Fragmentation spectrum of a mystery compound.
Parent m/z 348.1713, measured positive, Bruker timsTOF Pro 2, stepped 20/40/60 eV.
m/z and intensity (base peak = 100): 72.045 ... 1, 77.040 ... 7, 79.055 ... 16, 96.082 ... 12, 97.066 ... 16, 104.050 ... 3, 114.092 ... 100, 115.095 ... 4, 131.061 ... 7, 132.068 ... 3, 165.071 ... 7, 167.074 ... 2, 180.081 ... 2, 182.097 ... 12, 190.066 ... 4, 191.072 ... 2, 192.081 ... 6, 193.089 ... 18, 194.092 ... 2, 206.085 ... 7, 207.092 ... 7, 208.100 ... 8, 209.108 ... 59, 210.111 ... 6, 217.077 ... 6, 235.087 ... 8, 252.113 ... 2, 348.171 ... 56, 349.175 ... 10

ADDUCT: [M+H]+
NEUTRAL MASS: 347.1634
FRAGMENTS: 209.108 C14H13N2+; 193.089 C14H11N+; 114.092 C6H12NO+; 97.066 C6H9O+; 79.055 C6H7+
DIAGNOSTIC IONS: 77.040 = phenyl
FORMULA: C21H21N3O2
RDBE: 13
GROUPS: urea; benzene ring; indole
SMILES: O=C(Nc1c(-c2ccccc2)[nH]c2ccccc12)NC1CC2CCC1O2
